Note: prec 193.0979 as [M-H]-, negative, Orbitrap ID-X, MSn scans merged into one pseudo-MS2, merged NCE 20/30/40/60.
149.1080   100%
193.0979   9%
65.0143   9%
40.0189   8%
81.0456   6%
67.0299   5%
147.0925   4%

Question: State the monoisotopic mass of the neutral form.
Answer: 194.1055
Question: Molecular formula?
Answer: C10H14N2O2
Question: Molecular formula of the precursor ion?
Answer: C10H13N2O2-
Question: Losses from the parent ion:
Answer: CO2 (carbon dioxide) to 149.1080, CH2O2 (formic acid (or H2O + CO)) to 147.0925
Question: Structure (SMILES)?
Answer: O=C(O)c1cc(C2CCCCC2)[nH]n1
